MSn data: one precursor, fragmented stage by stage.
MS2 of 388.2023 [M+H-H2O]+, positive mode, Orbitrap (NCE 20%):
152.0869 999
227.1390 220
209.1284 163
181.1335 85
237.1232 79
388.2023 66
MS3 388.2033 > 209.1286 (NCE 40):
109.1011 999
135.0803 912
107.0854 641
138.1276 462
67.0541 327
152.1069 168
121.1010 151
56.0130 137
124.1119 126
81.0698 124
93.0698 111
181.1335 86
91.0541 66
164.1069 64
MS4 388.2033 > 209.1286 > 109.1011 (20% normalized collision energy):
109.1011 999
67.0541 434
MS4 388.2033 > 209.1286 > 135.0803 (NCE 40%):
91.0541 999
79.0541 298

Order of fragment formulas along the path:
C21H27FN3O3+ -(C10H10FNO)-> C11H17N2O2+ -(C3H4N2O2)-> C8H13+
C21H27FN3O3+ -(C10H10FNO)-> C11H17N2O2+ -(C2H6N2O)-> C9H11O+
Q: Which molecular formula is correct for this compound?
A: C21H28FN3O4
Q: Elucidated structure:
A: CC1CC(C)CC2(C1)NC(=O)N(CC(=O)NC(C)C(O)c1ccc(F)cc1)C2=O
